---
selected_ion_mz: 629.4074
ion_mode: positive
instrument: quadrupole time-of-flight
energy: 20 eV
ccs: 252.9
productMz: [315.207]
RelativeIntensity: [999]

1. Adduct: [2M+H]+
2. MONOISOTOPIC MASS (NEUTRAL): 314.1994
3. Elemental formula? C19H26N2O2
4. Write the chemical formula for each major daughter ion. 315.207 C19H27N2O2+
